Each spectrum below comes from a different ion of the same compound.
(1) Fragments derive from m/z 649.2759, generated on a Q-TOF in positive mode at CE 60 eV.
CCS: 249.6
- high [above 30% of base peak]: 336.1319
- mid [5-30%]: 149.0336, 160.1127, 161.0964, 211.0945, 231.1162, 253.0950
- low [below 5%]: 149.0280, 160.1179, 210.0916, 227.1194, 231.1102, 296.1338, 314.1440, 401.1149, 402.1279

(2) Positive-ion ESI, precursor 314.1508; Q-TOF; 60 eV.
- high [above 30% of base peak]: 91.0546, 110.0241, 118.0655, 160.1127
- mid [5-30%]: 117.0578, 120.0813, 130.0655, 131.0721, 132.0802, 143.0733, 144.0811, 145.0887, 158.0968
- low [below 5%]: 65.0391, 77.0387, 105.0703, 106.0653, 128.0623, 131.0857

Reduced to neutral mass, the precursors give 313.1433 from 649.2759 as [2M+Na]+; 313.1435 from 314.1508 as [M+H]+.
FORMULA	C17H19N3O3
FRAGMENTS	from the [M+H]+ precursor, 160.1127 C11H14N+, 158.0968 C11H12N+, 118.0655 C8H8N+, 110.0241 C5H4NO2+, 91.0546 C7H7+
SMILES	Cc1ccc(N2CCCC(NC(=O)c3cc(C)on3)C2=O)cc1
